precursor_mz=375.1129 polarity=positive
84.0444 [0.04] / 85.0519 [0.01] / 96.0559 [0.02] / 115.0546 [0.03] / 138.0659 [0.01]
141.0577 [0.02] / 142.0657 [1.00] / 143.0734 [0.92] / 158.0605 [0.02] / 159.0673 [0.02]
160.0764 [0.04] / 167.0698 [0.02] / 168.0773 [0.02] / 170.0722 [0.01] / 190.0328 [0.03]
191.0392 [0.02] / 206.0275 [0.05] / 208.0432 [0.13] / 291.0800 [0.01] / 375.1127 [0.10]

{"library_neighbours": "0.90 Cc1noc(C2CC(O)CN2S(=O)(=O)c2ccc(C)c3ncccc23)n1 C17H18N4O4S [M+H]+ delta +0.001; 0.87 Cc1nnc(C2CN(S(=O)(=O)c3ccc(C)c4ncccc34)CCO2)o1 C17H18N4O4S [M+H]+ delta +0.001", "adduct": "[M+H]+", "neutral_mass": "374.1049", "candidate_formulas": "C25H14N2O2 (+0.3 ppm), C17H18N4O4S (+2.0 ppm), C11H20ClF5N2O4 (+6.5 ppm); 137 CHNOPSFCl formulas within 10 ppm", "formula": "C17H18N4O4S", "rdbe": "11", "smiles": "Cc1noc(C2COCCN2S(=O)(=O)c2ccc(C)c3ncccc23)n1", "instrument": "Bruker timsTOF Pro 2", "collision_energy": "40 eV", "ccs": "182.2"}
